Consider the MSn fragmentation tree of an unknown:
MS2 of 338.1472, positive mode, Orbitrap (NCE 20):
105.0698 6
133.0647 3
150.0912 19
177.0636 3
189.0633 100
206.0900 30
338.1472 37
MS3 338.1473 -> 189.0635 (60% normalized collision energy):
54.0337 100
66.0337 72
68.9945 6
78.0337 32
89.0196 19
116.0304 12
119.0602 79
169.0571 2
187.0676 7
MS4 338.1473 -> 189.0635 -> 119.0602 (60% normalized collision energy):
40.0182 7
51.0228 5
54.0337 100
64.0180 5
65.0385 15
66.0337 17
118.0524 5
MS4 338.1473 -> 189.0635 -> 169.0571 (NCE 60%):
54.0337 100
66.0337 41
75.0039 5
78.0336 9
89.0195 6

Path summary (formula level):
C17H19F3N3O+ -(C9H11NO)-> C8H8F3N2+ -(CHF3)-> C7H7N2+
C17H19F3N3O+ -(C9H11NO)-> C8H8F3N2+ -(FH)-> C8H7F2N2+
{"adduct": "[M+H]+", "formula": "C17H18F3N3O", "smiles": "Cc1cc(C(F)(F)F)nc(CCNC(=O)CCc2ccccc2)n1"}
